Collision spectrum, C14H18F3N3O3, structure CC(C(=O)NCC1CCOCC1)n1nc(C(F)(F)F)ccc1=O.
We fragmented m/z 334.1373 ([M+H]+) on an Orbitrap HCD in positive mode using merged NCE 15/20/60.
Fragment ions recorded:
productMz: [219.038, 191.043, 165.027, 334.136, 116.107, 99.080, 170.117, 150.016]
I: [100, 91, 33, 15, 13, 3, 2, 2]
assignment: ["C8H6F3N2O2+", "C7H6F3N2O+", "C5H4F3N2O+", "C14H19F3N3O3+", "C6H14NO+", "C6H11O+", "C9H16NO2+", null]
